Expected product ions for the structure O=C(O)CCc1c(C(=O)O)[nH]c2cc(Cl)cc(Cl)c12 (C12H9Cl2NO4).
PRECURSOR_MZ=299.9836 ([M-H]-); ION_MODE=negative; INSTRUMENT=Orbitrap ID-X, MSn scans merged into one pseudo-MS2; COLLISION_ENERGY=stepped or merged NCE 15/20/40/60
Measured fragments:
[255.9927, 100] (C11H8Cl2NO2-), [183.9723, 72] (C8H4Cl2N-)
[59.0136, 30] (C2H3O2-), [147.9958, 17] (C8H3ClN-)
[299.9822, 16] (C12H8Cl2NO4-), [212.0034, 9] (C10H8Cl2N-)
[209.9878, 4] (C10H6Cl2N-), [41.0030, 3] (C2HO-)
